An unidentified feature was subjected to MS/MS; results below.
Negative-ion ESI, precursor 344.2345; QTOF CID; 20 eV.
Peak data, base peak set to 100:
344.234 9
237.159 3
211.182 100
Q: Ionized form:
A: [M-H]-
Q: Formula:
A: C20H31N3O2
Q: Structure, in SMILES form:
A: CC(C)CC1(CNC(=O)CNC(=O)NCc2ccccc2)CCCC1
